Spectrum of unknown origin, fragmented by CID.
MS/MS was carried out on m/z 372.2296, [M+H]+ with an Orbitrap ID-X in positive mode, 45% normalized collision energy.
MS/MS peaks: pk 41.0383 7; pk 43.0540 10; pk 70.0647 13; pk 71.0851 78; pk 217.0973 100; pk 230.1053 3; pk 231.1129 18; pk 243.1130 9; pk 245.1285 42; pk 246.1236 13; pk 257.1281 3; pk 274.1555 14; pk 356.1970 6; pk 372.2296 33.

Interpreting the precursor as [M+H]+ gives M = 372.2296 - 1.0073, i.e. 371.2223 Da.
Considering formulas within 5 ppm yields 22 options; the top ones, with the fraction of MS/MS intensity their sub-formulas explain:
C12H34N7O2PS -2.4 ppm, 33%
C13H31ClFN7O2 +3.1 ppm, 28%
C12H31FN7O3P +3.6 ppm, 38%
C21H29N3O3 +3.9 ppm, 71%
C11H27F2N9O3 +4.9 ppm, 70%
Most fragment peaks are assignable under C21H29N3O3, so it is kept (+3.9 ppm, RDBE 9).
Fragment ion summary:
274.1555 C15H20N3O2+, loss of C6H10O
246.1236 C13H16N3O2+, loss of C8H14O
245.1285 C14H17N2O2+, loss of C7H13NO
231.1129 C13H15N2O2+, loss of C8H15NO
217.0973 C12H13N2O2+, loss of C9H17NO
71.0851 C5H11+, loss of C16H19N3O3
70.0647 C4H8N+, loss of C17H22N2O3
The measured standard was 1-[2-(3,4-DIMETHOXYPHENYL)-4H,5H,6H,7H,8H-PYRAZOLO[1,5-A][1,4]DIAZEPIN-5-YL]-2-ETHYLBUTAN-1-ONE (C21H29N3O3), SMILES CCC(CC)C(=O)N1CCCn2nc(-c3ccc(OC)c(OC)c3)cc2C1.
Isomers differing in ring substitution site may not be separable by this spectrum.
